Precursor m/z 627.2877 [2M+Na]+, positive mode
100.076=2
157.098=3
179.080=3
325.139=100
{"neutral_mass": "302.1491", "formula": "C14H18N6O2", "diagnostic_ions": "100.076 = methylene-morpholinium", "smiles": "c1cccc(-n2nnnc2CN2CCOC(C)C2C(N)=O)c1", "name": "(2R,3S)-2-methyl-4-[(1-phenyl-1H-1,2,3,4-tetrazol-5-yl)methyl]morpholine-3-carboxamide", "instrument": "Bruker timsTOF Pro 2", "collision_energy": "40 eV", "ccs": "241.7"}
